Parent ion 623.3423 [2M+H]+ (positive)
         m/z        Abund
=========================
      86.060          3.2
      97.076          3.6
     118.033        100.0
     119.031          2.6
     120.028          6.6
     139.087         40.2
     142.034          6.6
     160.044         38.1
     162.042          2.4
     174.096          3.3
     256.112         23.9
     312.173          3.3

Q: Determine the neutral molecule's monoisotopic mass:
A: 311.1667
Q: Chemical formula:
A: C15H25N3O2S
Q: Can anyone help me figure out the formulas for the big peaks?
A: 160.044 C6H10NO2S+; 139.087 C7H11N2O+; 118.033 C4H8NOS+
Q: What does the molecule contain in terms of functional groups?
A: amide; thioether; morpholine; pyrazole
Q: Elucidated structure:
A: Cc1n[nH]c(C)c1C1COCCN1C(=O)CSC(C)(C)C
Q: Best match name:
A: 2-(tert-butylsulfanyl)-1-[3-(3,5-dimethyl-1H-pyrazol-4-yl)morpholin-4-yl]ethan-1-one
Q: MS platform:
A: Bruker timsTOF Pro 2
Q: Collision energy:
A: 60 eV
Q: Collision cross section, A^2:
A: 248.9
